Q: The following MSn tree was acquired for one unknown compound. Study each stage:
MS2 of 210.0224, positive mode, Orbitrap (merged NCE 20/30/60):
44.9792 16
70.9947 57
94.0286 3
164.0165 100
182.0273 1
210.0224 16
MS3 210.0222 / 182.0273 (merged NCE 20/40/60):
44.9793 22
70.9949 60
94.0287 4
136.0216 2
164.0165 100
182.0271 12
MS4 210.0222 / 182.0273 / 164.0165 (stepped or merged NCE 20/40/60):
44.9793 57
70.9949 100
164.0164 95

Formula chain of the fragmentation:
C9H8NO3S+, minus CO gives C8H8NO2S+, minus H2O gives C8H6NOS+
- What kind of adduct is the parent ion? [M+H]+
- Chemical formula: C9H7NO3S
- Which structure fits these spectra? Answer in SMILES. O=C(O)Cc1csc(-c2ccco2)n1
- What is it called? [2-(2-furyl)-1,3-thiazol-4-yl]acetic acid
